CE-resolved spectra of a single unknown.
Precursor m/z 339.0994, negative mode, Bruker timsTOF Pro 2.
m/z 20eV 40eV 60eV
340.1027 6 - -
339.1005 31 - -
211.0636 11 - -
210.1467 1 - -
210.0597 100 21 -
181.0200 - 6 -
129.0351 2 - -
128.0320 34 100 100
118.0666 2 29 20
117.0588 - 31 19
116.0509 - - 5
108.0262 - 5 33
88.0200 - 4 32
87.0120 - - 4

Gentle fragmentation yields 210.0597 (C10H12NO2S-) as the main ion, while stronger fragmentation makes 128.0320 (C6H4F2N-) the main ion.
{"adduct": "[M-H]-", "formula": "C16H18F2N2O2S", "smiles": "O=S(=O)(CC)Nc1ccc(C(C)Nc2cc(F)cc(F)c2)cc1", "name": "N-(4-{1-[(3,5-difluorophenyl)amino]ethyl}phenyl)ethane-1-sulfonamide"}
